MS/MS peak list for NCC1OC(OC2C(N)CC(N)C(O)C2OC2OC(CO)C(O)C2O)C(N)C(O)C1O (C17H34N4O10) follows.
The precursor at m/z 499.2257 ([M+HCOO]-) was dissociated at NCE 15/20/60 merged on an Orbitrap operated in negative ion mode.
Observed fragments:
mz,intensity
453.219,100
59.013,99
161.092,58
321.177,20
100.040,16
71.013,11
118.050,11
88.040,11
141.066,8
98.025,7
